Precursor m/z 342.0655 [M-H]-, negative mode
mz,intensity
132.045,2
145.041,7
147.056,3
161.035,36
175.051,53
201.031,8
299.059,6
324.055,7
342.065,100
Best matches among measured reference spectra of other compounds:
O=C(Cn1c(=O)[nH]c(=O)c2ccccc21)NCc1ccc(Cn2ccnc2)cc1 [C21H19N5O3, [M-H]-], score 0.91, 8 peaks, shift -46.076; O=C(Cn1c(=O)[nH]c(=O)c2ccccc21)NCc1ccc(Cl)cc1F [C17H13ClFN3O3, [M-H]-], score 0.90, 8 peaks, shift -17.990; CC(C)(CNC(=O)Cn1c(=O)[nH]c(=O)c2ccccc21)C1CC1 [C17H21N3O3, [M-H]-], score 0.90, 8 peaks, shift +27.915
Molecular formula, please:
C17H14ClN3O3
What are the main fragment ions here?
324.055 C17H11ClN3O2-, 201.031 C10H5N2O3-, 175.051 C9H7N2O2-, 161.035 C8H5N2O2-, 147.056 C8H7N2O-, 145.041 C8H5N2O-
Functional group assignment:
amide; benzene ring; pyrimidine; aryl chloride
Output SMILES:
O=C(Cn1c(=O)[nH]c(=O)c2ccccc21)NCc1ccccc1Cl
Instrument:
Bruker timsTOF Pro 2
Energy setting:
20/40/60 eV combined
Collision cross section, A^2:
250.7
